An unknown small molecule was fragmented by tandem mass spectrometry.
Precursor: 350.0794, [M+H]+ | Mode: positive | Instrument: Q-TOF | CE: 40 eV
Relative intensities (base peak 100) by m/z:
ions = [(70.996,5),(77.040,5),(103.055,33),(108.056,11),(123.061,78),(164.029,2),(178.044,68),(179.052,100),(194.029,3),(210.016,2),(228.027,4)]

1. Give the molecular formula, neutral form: C16H16FN3OS2
2. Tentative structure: c1cccc(C(C)S(=O)Cc2csc(-c3cnn(C)c3)n2)c1F
